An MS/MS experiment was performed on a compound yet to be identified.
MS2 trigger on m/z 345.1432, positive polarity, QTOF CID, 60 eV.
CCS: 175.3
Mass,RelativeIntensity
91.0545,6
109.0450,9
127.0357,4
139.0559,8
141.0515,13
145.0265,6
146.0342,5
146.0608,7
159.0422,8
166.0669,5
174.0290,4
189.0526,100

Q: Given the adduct [M+H]+, what is the neutral mass? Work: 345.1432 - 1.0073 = 344.1359 Da.
Formula: C16H19F3N2O3, +3.3 ppm, RDBE 7 (one of 71 candidates at 10 ppm).
Subformula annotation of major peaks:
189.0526 C9H8F3O+, loss of C7H12N2O2
159.0422 C8H6F3+, loss of C8H14N2O3
141.0515 C8H7F2+, loss of C8H13FN2O3
139.0559 C8H8FO+, loss of C8H12F2N2O2
91.0545 C7H7+, loss of C9H13F3N2O3; benzyl/tropylium
Structural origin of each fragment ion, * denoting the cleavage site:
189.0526 *Cc1ccc(OC)cc1C(F)(F)F
159.0422 *Cc1ccc(*)cc1C(F)(F)F
The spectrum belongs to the C16H19F3N2O3 compound COc1ccc(CNC(=O)NC2CC3CCC2O3)c(C(F)(F)F)c1.
